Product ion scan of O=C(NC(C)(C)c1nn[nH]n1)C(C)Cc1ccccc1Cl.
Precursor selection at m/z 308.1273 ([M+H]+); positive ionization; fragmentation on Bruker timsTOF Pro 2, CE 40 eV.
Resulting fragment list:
tall (above 30% of base peak): m/z 125.016
medium (5-30%): m/z 111.067 153.047
short (below 5%): m/z 83.062
